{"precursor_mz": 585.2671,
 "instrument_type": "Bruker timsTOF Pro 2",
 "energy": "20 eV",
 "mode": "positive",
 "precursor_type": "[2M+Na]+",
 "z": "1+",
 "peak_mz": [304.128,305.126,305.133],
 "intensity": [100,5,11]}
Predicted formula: C13H19N3O4.
